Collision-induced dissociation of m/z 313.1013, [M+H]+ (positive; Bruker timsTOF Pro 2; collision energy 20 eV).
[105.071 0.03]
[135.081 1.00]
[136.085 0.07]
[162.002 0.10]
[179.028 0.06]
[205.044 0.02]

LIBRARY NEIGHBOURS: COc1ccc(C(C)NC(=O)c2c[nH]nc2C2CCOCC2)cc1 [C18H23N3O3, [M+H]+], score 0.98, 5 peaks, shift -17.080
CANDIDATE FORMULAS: C17H16N2O2S (+2.5 ppm), C14H14F6O (-2.8 ppm), C16H21ClO2S (-3.4 ppm), C14H14F2N2O4 (+6.0 ppm), C14H12N6O3 (-9.8 ppm); 56 CHNOPSFCl formulas within 10 ppm
FORMULA: C17H16N2O2S
SMILES: COc1ccccc1C(C)NC(=O)c1ccc2ncsc2c1
